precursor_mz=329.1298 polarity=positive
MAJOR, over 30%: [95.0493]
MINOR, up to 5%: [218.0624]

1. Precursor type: [M+H]+
2. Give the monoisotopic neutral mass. 328.1223
3. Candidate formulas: C18H17FN2O3 (+0.6 ppm), C16H19F3N2S (+1.3 ppm), C13H21ClN6S (-3.6 ppm); 31 CHNOPSFCl formulas within 5 ppm
4. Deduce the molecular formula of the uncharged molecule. C18H17FN2O3
5. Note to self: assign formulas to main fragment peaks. 95.0493 C6H7O+
6. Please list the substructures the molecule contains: amide, benzene ring, furan, aryl fluoride
7. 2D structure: Cc1ccc(CNC(=O)CCc2conc2-c2ccc(F)cc2)o1
8. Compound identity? 3-[3-(4-FLUOROPHENYL)-1,2-OXAZOL-4-YL]-N-[(5-METHYLFURAN-2-YL)METHYL]PROPANAMIDE
9. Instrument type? Orbitrap ID-X
10. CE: NCE 20
